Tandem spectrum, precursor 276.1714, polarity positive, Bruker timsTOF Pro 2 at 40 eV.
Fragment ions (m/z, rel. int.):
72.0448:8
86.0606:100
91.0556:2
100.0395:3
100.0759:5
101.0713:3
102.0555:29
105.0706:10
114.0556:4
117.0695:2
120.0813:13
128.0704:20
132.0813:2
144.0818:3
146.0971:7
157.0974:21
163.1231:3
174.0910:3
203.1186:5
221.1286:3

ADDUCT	[M+H]+
NEUTRAL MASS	275.1634
PRECURSOR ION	C15H22N3O2+
FRAGMENTS	157.0974 C7H13N2O2+, 128.0704 C6H10NO2+, 120.0813 C8H10N+, 102.0555 C4H8NO2+, 86.0606 C4H8NO+
FORMULA	C15H21N3O2
RDBE	7
GROUPS	amide; secondary amine; benzene ring; piperazine; morpholine
SMILES	O=C(C1CNCCO1)N1CCNCC1c1ccccc1
